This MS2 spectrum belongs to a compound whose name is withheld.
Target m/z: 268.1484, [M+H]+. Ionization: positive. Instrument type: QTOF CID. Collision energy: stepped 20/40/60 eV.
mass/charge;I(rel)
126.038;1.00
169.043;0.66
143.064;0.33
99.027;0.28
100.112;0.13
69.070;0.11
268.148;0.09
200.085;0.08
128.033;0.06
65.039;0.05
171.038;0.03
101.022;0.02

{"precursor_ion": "C13H22N3OS+", "formula": "C13H21N3OS", "groups": "urea; thiazole", "smiles": "CCc1cnc(CNC(=O)N(C)C(C)C2CC2)s1"}
